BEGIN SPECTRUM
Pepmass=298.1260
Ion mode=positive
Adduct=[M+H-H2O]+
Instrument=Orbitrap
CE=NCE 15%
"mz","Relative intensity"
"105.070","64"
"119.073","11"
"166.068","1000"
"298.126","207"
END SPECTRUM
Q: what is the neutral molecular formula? C18H21NO2S. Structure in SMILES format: CSc1ccc(C(O)CNC(=O)Cc2cccc(C)c2)cc1.
